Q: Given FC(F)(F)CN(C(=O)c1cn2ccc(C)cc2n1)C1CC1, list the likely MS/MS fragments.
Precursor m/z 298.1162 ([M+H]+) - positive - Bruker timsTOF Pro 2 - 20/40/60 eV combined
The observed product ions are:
m/z,intensity,assignment
159.056,1.00,C9H7N2O+
131.061,0.23,C8H7N2+
104.050,0.13,
77.039,0.11,
298.117,0.09,C14H15F3N3O+
177.066,0.03,
